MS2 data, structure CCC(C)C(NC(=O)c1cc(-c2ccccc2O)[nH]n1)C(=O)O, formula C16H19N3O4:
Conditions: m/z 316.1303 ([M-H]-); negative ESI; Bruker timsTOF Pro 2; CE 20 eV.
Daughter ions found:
118.0300 21
159.0560 14
202.0620 4
272.1401 100
298.1191 3
316.1299 93
